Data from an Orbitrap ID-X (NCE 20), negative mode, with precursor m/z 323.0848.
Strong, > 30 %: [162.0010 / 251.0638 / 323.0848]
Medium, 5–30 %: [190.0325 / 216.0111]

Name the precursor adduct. [M-H]-
Candidate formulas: C10H20N4O4S2 (-1.6 ppm), C18H16N2O2S (-3.6 ppm), C12H15F3N2O5 (-3.8 ppm), C16H15F3N2S (+3.9 ppm); 36 CHNOPSFCl formulas within 5 ppm
Write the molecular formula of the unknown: C18H16N2O2S
Major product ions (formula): 251.0638 C15H11N2S-, 216.0111 C11H6NO2S-, 190.0325 C10H8NOS-, 162.0010 C8H4NOS-
Elucidated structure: Cc1ccc(N2C(=O)CCSC23C(=O)Nc2ccccc23)cc1
